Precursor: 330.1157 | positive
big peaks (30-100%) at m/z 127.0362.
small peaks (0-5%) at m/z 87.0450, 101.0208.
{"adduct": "[M+H]+", "formula": "C15H17F2NO5", "rdbe": "7", "name": "3-{N-[(3,4-difluorophenyl)methyl]-1-(1,4-dioxan-2-yl)formamido}propanoic acid", "smiles": "O=C(O)CCN(Cc1ccc(F)c(F)c1)C(=O)C1COCCO1", "instrument": "Bruker timsTOF Pro 2", "collision_energy": "40 eV", "ccs": "169.9"}
